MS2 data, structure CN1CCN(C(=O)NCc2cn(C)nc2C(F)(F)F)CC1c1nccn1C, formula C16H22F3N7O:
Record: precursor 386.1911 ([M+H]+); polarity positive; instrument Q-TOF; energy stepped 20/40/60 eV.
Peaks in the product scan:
m/z 70.066 intensité 6 [C4H8N+] / m/z 83.061 intensité 95 [C4H7N2+] / m/z 85.076 intensité 4 [C4H9N2+] / m/z 97.077 intensité 25 [C5H9N2+] / m/z 98.084 intensité 37 [C5H10N2+] / m/z 99.092 intensité 52 [C5H11N2+] / m/z 141.090 intensité 53 / m/z 154.098 intensité 5 [C7H12N3O+] / m/z 163.048 intensité 69 [C6H6F3N2+] / m/z 181.145 intensité 100 [C9H17N4+] / m/z 207.124 intensité 6 [C10H15N4O+] / m/z 259.117 intensité 13 [C11H14F3N4+] / m/z 261.133 intensité 5 / m/z 304.139 intensité 49 [C12H17F3N5O+] / m/z 386.192 intensité 67 [C16H23F3N7O+]
